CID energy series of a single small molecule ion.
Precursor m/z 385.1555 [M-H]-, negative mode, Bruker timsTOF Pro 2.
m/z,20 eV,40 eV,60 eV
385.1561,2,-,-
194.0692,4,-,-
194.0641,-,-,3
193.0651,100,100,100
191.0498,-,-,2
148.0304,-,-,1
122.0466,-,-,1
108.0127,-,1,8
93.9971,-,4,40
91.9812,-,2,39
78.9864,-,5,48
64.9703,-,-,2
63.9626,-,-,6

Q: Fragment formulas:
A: 193.0651 C6H13N2O3S-, 93.9971 CH4NO2S-, 91.9812 CH2NO2S-, 78.9864 CH3O2S-
Q: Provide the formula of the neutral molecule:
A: C16H26N4O5S
Q: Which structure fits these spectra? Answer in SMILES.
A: Cc1cnc(OC(C)C)c(NC(=O)N2CCOCC2CNS(C)(=O)=O)c1
